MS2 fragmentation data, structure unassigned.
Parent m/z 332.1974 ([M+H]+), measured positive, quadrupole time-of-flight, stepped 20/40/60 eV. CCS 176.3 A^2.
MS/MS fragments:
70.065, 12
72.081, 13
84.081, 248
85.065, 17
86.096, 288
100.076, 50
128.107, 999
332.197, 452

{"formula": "C18H25N3O3", "smiles": "CC1CN(CC(=O)Nc2ccccc2N2CCCC2=O)CCCO1"}
